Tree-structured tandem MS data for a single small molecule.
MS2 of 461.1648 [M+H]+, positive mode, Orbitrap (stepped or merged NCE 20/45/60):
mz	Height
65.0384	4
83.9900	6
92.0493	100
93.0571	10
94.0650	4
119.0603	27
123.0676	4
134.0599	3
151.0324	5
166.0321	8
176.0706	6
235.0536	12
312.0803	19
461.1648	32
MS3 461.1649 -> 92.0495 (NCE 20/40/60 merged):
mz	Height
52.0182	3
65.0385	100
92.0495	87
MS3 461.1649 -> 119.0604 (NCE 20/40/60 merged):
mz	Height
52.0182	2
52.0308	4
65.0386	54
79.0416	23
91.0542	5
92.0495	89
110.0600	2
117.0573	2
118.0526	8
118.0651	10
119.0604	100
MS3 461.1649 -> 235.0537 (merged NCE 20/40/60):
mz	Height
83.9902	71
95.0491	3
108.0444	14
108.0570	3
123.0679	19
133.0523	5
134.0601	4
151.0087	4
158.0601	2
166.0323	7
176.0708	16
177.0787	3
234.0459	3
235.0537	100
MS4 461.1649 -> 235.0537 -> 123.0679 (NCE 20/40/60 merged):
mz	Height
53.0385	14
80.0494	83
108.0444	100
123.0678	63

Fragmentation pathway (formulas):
C25H25N4O3S+ -(C19H19N3O3S)-> C6H6N+
C25H25N4O3S+ -(C18H18N2O3S)-> C7H7N2+
C25H25N4O3S+ -(C14H14N2O)-> C11H11N2O2S+ -(C4H2NOS)-> C7H9NO+
FORMULA: C25H24N4O3S
NAME: 2-[1-(4-methoxyphenyl)-5-oxo-3-(4-pyridinylmethyl)-2-thioxo-4-imidazolidinyl]-N-(3-methylphenyl)acetamide
SMILES: COc1ccc(N2C(=O)C(CC(=O)Nc3cccc(C)c3)N(Cc3ccncc3)C2=S)cc1
